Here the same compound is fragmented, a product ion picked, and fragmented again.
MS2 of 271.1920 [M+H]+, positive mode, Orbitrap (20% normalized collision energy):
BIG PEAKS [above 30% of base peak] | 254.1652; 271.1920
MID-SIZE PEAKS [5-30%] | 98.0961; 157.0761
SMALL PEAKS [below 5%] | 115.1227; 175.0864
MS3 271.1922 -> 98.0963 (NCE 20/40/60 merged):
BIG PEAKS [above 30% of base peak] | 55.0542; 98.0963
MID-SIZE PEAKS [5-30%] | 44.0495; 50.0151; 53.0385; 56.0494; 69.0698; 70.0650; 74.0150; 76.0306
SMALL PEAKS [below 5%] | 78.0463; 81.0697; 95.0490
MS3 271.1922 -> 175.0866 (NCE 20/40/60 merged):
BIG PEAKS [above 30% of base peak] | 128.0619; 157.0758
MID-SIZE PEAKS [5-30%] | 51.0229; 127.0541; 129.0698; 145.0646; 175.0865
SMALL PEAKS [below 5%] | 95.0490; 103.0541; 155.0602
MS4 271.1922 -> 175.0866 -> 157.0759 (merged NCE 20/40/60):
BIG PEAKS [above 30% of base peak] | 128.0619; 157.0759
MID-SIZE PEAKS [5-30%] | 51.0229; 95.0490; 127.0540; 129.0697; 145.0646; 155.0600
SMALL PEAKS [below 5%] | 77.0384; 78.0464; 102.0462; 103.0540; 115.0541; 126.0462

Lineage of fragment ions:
C16H23N4+ -(C10H11N3)-> C6H12N+
{"formula": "C16H22N4", "smiles": "N1(Cc2cc(-c3ccccc3)n[nH]2)CCC(N)CC1C"}
